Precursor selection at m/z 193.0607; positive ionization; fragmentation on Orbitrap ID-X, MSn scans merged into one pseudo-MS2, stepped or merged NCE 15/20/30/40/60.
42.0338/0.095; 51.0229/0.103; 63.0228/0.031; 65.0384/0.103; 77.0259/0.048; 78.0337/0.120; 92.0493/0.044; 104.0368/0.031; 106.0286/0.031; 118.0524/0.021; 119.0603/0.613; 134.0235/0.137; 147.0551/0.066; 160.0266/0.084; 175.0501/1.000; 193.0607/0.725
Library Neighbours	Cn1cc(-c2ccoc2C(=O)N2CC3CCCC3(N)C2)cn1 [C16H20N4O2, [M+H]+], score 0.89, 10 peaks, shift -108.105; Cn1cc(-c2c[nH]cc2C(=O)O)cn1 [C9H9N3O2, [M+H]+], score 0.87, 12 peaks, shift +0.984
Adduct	[M+H]+
Formula	C9H8N2O3
Smiles	Cn1cc(-c2ccoc2C(=O)O)cn1
Name	3-(1-methyl-1H-pyrazol-4-yl)furan-2-carboxylic acid
